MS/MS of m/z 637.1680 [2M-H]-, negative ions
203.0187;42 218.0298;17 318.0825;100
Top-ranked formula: C13H18FNO5S
What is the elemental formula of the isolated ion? C26H35F2N2O10S2-
Name: (2S)-2-(3-fluoro-4-methoxy-2-methylbenzenesulfonamido)-3-methylbutanoic acid
Please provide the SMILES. C(=O)(O)C(NS(=O)(=O)c1ccc(OC)c(F)c1C)C(C)C
Instrument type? Bruker timsTOF Pro 2
Which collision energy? 40 eV
Collision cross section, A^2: 226.6
